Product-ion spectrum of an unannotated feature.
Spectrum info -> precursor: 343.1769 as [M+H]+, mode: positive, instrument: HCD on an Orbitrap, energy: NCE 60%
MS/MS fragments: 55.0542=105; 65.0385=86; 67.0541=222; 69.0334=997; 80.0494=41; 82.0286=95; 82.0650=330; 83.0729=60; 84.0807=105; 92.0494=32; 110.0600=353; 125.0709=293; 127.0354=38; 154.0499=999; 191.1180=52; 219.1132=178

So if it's [M+H]+, the molecule itself is 343.1769 - 1.0073 = 342.1696 Da.
Formula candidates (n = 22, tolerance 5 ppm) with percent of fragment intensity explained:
C18H22N4O3 +1.3 ppm, 99%
C13H25F3N4OS -1.4 ppm, 92%
C15H23FN4O4 -2.1 ppm, 99%
C16H27N2O4P -3.6 ppm, 99%
C17H27ClN2O3 -4.1 ppm, 95%
Tie-break: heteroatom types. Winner C18H22N4O3 (+1.3 ppm, RDBE 10); runner-up C15H23FN4O4 needs more element kinds.
Here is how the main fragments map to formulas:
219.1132 C12H15N2O2+, loss of C6H8N2O
125.0709 C6H9N2O+, loss of C12H14N2O2
110.0600 C6H8NO+, loss of C12H15N3O2
84.0807 C5H10N+, loss of C13H13N3O3; tetrahydropyridinium (piperidine type)
82.0650 C5H8N+, loss of C13H15N3O3
69.0334 C4H5O+, loss of C14H18N4O2
67.0541 C5H7+, loss of C13H16N4O3
Product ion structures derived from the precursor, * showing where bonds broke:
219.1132 *C1CCCN(C(=O)c2cc(C3CC3)on2)C1
125.0709 *Oc1nc(C)cc(C)n1
110.0600 *c1cc(C2CC2)on1
84.0807 *C1CCCN(*)C1
Answer: C18H22N4O3, Cc1cc(C)nc(OC2CCCN(C(=O)c3cc(C4CC4)on3)C2)n1
